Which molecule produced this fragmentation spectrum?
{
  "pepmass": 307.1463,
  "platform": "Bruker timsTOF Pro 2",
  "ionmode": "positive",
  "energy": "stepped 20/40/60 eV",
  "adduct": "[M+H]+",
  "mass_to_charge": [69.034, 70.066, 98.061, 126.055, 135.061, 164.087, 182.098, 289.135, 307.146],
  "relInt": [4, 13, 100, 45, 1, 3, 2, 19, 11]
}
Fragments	289.135 C16H18FN2O2+, 126.055 C6H8NO2+, 98.061 C5H8NO+, 70.066 C4H8N+, 69.034 C4H5O+
Formula	C16H19FN2O3
Smiles	O=C1CCCN1CC(=O)N1CCOC(c2ccc(F)cc2)C1
